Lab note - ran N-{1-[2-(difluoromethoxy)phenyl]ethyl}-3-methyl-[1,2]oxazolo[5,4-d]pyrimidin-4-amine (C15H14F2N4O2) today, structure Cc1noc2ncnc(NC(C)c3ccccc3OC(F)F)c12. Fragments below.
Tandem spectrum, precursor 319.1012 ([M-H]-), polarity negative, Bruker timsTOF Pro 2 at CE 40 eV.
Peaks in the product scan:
149.0467,1000; 106.0417,332; 122.0364,317; 148.0387,212; 183.0574,145; 93.0338,99; 179.0383,64; 94.0405,62; 148.0462,51; 184.0271,48; 55.0059,35; 236.0728,34; 82.0173,30
CCS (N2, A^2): 167.0
